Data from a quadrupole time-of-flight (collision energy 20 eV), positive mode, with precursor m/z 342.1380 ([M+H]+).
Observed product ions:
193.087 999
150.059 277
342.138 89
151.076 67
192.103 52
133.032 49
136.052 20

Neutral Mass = 341.1297
Formula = C16H23NO5S
Rdbe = 6
Smiles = COc1cc(C)ccc1OCCC(=O)NC1(C)CCS(=O)(=O)C1
